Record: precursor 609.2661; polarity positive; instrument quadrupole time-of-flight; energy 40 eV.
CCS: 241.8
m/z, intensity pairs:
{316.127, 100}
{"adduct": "[2M+Na]+", "formula": "C14H19N3O4"}
